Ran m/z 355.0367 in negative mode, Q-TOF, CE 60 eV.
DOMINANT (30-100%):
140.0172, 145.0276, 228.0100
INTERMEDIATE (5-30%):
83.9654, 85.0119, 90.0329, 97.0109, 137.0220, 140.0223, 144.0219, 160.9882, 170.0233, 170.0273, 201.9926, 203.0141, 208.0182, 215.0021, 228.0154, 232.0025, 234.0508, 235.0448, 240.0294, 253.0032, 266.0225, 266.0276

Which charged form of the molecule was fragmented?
[M-H]-
From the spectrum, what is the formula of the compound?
C15H11F3N2O3S
Functional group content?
carboxylic acid, amide, benzene ring, thiazole, trifluoromethyl
Which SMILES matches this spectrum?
O=C(NC1(C(=O)O)CC1)c1csc(-c2cccc(C(F)(F)F)c2)n1
